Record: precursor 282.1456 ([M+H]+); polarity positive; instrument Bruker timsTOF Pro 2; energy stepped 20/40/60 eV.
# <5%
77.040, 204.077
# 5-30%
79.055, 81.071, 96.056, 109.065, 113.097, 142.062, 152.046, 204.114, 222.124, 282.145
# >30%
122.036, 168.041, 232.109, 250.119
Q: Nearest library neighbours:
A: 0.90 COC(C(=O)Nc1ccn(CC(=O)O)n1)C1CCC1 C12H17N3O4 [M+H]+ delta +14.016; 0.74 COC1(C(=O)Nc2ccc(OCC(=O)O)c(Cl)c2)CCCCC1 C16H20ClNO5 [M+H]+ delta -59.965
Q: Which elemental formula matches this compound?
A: C13H19N3O4
Q: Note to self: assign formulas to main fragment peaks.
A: 250.119 C12H16N3O3+; 232.109 C12H14N3O2+; 168.041 C6H6N3O3+; 122.036 C5H4N3O+; 81.071 C6H9+
Q: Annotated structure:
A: COC1(C(=O)Nc2ccn(CC(=O)O)n2)CCCCC1
